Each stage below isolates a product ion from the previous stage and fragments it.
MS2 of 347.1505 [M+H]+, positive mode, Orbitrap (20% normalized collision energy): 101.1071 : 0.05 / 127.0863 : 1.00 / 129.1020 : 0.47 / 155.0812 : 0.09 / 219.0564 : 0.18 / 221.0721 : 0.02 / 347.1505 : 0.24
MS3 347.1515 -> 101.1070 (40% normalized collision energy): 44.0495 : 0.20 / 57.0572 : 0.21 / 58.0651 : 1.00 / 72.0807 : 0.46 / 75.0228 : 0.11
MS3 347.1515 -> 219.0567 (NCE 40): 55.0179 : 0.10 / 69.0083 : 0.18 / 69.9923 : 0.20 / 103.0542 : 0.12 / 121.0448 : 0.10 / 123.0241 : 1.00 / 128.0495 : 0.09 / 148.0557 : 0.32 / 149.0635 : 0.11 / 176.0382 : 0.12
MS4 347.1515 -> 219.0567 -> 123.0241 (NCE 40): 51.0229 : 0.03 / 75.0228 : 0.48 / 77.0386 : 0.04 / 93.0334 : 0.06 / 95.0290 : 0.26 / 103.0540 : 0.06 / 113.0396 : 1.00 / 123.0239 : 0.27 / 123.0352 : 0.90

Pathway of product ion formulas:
C17H20FN4O3+ -(C12H7FN2O3)-> C5H13N2+
C17H20FN4O3+ -(C6H12N2O)-> C11H8FN2O2+
Question: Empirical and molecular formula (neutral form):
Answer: C17H19FN4O3
Question: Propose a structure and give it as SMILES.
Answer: Cc1c(NC(=O)N2CC(=O)N(C)C(C)C2)noc1-c1ccccc1F
